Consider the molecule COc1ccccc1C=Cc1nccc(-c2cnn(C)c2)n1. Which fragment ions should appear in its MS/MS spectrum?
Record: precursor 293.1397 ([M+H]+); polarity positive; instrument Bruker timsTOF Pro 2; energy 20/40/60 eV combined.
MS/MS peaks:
mz,intensity,formula
293.1416,999,C17H17N4O+
261.1149,683,C16H13N4+
277.1094,91,C16H13N4O+
107.0613,63,C6H7N2+
220.0880,57,
159.0675,49,C8H7N4+
219.0818,37,
117.0464,32,
